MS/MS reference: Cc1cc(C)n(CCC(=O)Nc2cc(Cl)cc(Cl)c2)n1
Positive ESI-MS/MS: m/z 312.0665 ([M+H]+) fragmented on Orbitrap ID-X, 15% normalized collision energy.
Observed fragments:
# high [over 30%]
97.0759 151.0865 312.0663
# mid [5 to 30%]
215.9979
